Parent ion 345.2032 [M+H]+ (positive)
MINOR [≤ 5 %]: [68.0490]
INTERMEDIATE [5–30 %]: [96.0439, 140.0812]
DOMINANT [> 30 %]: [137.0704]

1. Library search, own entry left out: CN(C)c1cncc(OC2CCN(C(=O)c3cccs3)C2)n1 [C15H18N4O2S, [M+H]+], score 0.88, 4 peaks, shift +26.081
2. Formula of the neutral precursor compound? C17H24N6O2
3. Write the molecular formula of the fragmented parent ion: C17H25N6O2+
4. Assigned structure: Cc1nn(C)c(C)c1C(=O)N1CCC(Oc2ccc(N(C)C)nn2)C1
5. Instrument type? Orbitrap ID-X
6. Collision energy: NCE 60
